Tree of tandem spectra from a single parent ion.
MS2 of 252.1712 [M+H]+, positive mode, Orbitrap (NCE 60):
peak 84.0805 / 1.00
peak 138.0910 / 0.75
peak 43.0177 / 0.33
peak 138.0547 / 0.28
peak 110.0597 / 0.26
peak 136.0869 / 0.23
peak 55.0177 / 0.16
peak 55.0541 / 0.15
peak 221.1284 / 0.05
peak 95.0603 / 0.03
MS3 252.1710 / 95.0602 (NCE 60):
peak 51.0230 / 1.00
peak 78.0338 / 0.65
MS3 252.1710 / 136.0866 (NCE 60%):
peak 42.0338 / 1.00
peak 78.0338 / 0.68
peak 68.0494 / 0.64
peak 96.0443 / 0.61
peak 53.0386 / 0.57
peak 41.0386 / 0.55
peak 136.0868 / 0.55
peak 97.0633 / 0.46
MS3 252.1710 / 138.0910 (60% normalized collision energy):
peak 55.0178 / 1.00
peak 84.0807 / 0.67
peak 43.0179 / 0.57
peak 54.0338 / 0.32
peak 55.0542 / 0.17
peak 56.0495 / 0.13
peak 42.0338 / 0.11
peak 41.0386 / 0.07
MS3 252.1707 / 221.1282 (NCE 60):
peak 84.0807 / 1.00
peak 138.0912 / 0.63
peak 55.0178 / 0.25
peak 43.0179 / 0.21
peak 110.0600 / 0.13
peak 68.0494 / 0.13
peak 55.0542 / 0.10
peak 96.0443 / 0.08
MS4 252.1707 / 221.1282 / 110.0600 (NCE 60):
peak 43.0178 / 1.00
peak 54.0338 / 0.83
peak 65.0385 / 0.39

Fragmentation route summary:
C13H22N3O2+, minus C8H15NO2 gives C5H7N2+
C13H22N3O2+, minus C5H10N2O gives C8H12NO+
C13H22N3O2+, minus CH5N gives C12H17N2O2+, minus C6H9NO gives C6H8NO+
1. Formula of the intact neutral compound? C13H21N3O2
2. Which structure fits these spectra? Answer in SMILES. CNCC1CCCN1C(=O)CCc1cc(C)on1
